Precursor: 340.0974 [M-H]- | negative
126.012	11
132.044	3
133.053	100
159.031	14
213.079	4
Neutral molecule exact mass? 341.1043
Based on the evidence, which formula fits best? C17H16ClN5O
Unsaturation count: 12
What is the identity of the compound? 1-(2-chlorophenyl)-N-{1H-imidazo[4,5-c]pyridin-2-yl}pyrrolidine-3-carboxamide
What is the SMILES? O=C(Nc1nc2cnccc2[nH]1)C1CCN(c2ccccc2Cl)C1
Instrument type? Bruker timsTOF Pro 2
Collision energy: 40 eV
Collision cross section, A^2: 180.2
